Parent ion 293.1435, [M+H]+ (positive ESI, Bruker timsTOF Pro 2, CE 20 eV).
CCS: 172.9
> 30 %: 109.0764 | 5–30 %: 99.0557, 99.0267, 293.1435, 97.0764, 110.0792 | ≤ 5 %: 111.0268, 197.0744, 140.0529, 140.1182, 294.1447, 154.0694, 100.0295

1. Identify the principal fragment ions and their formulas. 111.0268 C6H7S+, 109.0764 C6H9N2+, 99.0557 C4H7N2O+, 99.0267 C5H7S+, 97.0764 C5H9N2+
2. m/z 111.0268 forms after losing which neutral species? C8H14N4O
3. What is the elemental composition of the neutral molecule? C14H20N4OS
4. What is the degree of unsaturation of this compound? 7
5. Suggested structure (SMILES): Cc1csc(CNC(=O)N(C)Cc2cnn(C)c2C)c1
